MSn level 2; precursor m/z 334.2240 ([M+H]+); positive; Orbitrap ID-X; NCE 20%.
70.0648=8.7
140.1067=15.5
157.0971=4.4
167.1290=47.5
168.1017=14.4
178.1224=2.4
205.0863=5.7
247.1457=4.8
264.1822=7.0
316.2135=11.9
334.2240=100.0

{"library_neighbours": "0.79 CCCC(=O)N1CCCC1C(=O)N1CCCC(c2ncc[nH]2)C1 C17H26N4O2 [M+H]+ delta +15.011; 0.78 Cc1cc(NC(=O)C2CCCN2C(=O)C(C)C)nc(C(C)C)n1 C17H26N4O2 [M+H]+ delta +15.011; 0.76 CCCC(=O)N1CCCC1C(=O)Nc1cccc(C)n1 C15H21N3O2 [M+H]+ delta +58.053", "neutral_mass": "333.2165", "candidate_formulas": "C17H27N5O2 (+0.7 ppm), C14H28FN5O3 (-2.7 ppm), C15H32N3O3P (-4.2 ppm), C12H27F4N5O (+4.7 ppm), C16H32ClN3O2 (-4.7 ppm); 8 CHNOPSFCl formulas within 5 ppm", "formula": "C17H27N5O2", "groups": "amide, pyrrolidine", "smiles": "n1nc2n(c1CNC(=O)C1CCCN1C(=O)CCC)CCCCC2"}
